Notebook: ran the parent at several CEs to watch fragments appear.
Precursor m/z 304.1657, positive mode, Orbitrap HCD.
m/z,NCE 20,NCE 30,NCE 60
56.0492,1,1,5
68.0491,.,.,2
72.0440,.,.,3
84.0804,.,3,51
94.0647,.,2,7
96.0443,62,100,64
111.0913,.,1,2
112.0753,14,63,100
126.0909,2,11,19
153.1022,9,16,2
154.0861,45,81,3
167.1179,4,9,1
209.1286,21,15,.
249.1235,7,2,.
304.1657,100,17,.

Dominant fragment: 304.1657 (C16H22N3O3+) at low energy, 112.0753 (C6H10NO+) at high energy.
1. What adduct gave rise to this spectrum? [M+H]+
2. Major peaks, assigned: 209.1286 C11H17N2O2+; 154.0861 C8H12NO2+; 153.1022 C8H13N2O+; 126.0909 C7H12NO+; 112.0753 C6H10NO+; 96.0443 C5H6NO+; 84.0804 C5H10N+
3. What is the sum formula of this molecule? C16H21N3O3
4. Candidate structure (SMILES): CC(=O)N1CCC(C(=O)N2CC(Oc3ccncc3)C2)CC1
